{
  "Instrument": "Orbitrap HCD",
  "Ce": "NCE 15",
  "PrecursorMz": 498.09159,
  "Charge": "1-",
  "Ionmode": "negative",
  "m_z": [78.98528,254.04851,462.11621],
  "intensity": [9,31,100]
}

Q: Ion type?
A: [M+Cl]-
Q: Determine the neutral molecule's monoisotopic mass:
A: 463.1236
Q: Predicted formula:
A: C21H25N3O5S2
Q: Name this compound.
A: N-(4-methoxyphenyl)-N-(1-methyl-2-oxo-2-{2-[4-(3-thietanyloxy)benzylidene]hydrazino}ethyl)methanesulfonamide
Q: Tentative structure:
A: COc1ccc(N(C(C)C(=O)NN=Cc2ccc(OC3CSC3)cc2)S(C)(=O)=O)cc1
